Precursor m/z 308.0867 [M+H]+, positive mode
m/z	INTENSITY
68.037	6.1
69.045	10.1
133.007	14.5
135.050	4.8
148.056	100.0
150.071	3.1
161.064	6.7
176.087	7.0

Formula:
C14H14FN3O2S
Best-matching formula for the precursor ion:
C14H15FN3O2S+
Assigned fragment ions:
148.056 C9H7FN+, 133.007 C3H5N2O2S+, 69.045 C3H5N2+
Suggested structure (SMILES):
O=S(=O)(c1cn[nH]c1)N1CC2(CCC2)c2c(F)cccc21
Name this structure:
4'-fluoro-1'-(1H-pyrazole-4-sulfonyl)-1',2'-dihydrospiro[cyclobutane-1,3'-indole]
Instrument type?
Bruker timsTOF Pro 2
CE:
40 eV
CCS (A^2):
172.3
